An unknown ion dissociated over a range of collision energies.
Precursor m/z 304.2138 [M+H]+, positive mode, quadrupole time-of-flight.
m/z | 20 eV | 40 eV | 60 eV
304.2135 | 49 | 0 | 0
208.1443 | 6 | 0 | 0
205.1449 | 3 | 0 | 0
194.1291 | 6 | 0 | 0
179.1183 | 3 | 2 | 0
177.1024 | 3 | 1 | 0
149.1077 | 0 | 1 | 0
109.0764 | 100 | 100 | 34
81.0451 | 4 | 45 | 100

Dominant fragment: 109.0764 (C6H9N2+) at low energy, 81.0451 (C4H5N2+) at high energy.
- Annotate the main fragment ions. 109.0764 C6H9N2+, 81.0451 C4H5N2+
- Formula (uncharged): C16H25N5O
- Structure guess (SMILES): CCn1cc(CNC2CCCOC2c2nccn2CC)cn1
